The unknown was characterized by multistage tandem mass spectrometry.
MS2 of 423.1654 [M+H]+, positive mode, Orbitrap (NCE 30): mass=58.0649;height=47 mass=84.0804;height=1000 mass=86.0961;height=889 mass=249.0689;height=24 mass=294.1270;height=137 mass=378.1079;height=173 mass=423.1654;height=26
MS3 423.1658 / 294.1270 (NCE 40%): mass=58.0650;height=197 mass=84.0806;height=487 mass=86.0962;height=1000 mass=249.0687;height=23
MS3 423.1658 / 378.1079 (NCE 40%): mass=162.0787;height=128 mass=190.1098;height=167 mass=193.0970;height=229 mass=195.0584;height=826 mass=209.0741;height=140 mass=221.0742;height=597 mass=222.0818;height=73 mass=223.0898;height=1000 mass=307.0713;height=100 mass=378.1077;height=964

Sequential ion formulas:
C20H25F2N4O2S+, minus C6H5F2N gives C14H20N3O2S+
C20H25F2N4O2S+, minus C2H7N gives C18H18F2N3O2S+
What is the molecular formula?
C20H24F2N4O2S
Propose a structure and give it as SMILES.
c1cc(NC(=O)CSc2nc(=O)n(CCCN(C)C)c3c2CCC3)c(F)cc1F
